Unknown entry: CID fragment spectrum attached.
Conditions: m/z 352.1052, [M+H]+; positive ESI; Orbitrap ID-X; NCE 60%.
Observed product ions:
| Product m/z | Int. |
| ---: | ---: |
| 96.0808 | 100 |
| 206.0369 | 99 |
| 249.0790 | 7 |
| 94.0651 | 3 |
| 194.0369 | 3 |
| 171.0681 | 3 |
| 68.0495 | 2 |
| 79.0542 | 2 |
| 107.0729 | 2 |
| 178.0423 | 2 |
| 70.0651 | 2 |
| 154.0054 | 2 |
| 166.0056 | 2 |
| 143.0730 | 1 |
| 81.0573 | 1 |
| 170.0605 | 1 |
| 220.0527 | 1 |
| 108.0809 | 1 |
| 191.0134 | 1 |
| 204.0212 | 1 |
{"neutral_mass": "351.0986", "precursor_ion": "C16H19ClN3O4+", "fragments": "249.0790 C13H14ClN2O+; 206.0369 C11H9ClNO+; 194.0369 C10H9ClNO+; 96.0808 C6H10N+; 94.0651 C6H8N+", "formula": "C16H18ClN3O4", "rdbe": "9", "groups": "carboxylic acid, amide, tertiary amine, benzene ring, piperidine, aryl chloride", "smiles": "O=C(O)CNC(=O)CN1CCC(c2nc3cc(Cl)ccc3o2)CC1"}
